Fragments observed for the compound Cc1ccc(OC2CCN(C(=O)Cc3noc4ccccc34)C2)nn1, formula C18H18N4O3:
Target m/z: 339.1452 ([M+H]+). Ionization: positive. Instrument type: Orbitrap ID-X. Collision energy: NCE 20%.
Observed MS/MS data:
70.0650, 100 C4H8N+ / 229.0970, 98 C13H13N2O2+ / 339.1442, 26 C18H19N4O3+ / 111.0551, 10 C5H7N2O+ / 163.0864, 10 C9H11N2O+ / 180.1129, 9 C9H14N3O+
